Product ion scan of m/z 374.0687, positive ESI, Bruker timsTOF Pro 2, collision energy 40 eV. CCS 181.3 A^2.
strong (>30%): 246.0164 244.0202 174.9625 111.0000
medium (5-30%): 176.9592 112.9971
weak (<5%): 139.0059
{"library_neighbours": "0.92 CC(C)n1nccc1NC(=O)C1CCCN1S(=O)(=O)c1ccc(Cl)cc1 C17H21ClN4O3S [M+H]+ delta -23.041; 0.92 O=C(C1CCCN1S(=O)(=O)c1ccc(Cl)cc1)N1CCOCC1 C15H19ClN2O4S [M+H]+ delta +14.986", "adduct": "[M+NH4]+", "formula": "C13H13ClN4O4S", "fragments": "244.0202 C10H11ClNO2S+, 174.9625 C6H4ClO2S+, 111.0000 C6H4Cl+", "smiles": "NC(=O)c1noc(C2CCCN2S(=O)(=O)c2cccc(Cl)c2)n1"}
